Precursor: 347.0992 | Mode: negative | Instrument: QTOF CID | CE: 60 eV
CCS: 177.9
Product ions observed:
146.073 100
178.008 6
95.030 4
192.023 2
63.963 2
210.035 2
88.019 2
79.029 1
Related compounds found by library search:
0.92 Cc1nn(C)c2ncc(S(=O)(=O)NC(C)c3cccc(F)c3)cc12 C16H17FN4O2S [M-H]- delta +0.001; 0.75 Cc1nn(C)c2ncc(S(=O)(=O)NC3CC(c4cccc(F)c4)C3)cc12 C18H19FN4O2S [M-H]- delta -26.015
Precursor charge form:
[M-H]-
What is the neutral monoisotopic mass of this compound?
348.1056
Possible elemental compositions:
C18H21ClN2OS (+0.5 ppm), C16H17FN4O2S (+2.4 ppm), C15H22ClFN2O2S (-2.8 ppm); 98 CHNOPSFCl formulas within 10 ppm
Neutral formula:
C16H17FN4O2S
How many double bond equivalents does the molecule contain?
10
Anyone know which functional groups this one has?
sulfonamide; benzene ring; pyridine; pyrazole; aryl fluoride
Resolved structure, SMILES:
c1(C(C)NS(=O)(=O)c2cnc3c(c2)c(C)nn3C)ccc(F)cc1
What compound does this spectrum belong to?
N-[1-(4-fluorophenyl)ethyl]-1,3-dimethyl-1H-pyrazolo[3,4-b]pyridine-5-sulfonamide
